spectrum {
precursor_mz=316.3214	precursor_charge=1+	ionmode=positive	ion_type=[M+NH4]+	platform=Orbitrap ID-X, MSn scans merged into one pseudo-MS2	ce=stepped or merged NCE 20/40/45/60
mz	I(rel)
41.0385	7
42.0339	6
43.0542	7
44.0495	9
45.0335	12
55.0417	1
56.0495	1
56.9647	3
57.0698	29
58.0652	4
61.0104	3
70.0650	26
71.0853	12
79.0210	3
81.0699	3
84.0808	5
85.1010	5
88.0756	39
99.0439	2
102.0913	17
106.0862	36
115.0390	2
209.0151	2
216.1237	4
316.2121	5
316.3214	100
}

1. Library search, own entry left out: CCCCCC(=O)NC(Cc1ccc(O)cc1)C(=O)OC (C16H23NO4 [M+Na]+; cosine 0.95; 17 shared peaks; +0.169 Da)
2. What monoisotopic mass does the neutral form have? 298.2872
3. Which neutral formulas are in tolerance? C19H38O2 (+1.3 ppm)
4. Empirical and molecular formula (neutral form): C19H38O2
5. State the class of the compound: Lipids and lipid-like molecules > Fatty Acyls > Fatty acid esters
6. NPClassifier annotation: Fatty acids > Fatty esters
7. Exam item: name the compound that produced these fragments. Methyl stearate
8. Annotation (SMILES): CCCCCCCCCCCCCCCCCC(=O)OC
9. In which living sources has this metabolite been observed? Vaccinium vitis-idaea, Pueraria montana and 2 more
